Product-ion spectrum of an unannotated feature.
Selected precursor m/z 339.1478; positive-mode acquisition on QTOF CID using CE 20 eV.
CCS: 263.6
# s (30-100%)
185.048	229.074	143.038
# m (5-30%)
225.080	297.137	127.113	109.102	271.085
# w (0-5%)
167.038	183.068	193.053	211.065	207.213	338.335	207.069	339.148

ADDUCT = [M+H]+
FORMULA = C17H23ClN2O3
GROUPS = amide; benzene ring; aryl chloride
SMILES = C1(OC(CC)C(=O)Nc2cc(Cl)ccc2NC(C)=O)CCCC1
